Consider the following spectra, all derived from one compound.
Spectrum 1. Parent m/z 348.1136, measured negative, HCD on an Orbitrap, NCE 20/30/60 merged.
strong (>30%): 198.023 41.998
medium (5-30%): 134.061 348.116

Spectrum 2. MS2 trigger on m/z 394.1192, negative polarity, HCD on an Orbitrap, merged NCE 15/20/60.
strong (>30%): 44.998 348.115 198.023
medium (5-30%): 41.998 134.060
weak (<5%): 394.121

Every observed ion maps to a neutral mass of 349.1209 from 348.1136 as [M-H]-; 349.1210 from 394.1192 as [M+HCOO]-.
FORMULA: C15H19N5O3S
FRAGMENTS: from the [M+HCOO]- precursor, 198.023 C8H8NO3S-; 134.060 C8H8NO-; 41.998 CNO-
SMILES: Cc1ccc(S(=O)(=O)N2CCCC2c2nncn2C)cc1C(N)=O
